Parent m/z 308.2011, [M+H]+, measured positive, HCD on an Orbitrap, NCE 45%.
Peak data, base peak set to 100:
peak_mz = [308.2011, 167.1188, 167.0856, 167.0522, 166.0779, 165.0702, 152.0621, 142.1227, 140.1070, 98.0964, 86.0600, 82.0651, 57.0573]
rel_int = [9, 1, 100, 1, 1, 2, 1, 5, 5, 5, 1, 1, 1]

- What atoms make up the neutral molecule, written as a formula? C21H25NO
- State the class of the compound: Benzenoids > Benzene and substituted derivatives > Diphenylmethanes
- Canonical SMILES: c1ccccc1C(OC1CC2CCC(C1)N2C)c1ccccc1
- Identity: benztropine
